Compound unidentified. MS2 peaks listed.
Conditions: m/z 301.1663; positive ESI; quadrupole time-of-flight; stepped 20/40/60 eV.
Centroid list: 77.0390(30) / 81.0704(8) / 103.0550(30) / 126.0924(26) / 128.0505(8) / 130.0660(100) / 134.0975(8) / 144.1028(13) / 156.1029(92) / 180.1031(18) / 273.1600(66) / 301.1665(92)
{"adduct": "[M+H]+", "precursor_ion": "C16H21N4O2+", "fragments": "156.1029 C8H14NO2+, 144.1028 C7H14NO2+, 126.0924 C7H12NO+, 81.0704 C6H9+, 77.0390 C6H5+", "diagnostic_ions": "77.0390 = phenyl", "formula": "C16H20N4O2", "groups": "carboxylic acid; tertiary amine; benzene ring; pyrrolidine", "smiles": "O=C(O)CCC1CCCN1Cc1cn(-c2ccccc2)nn1"}
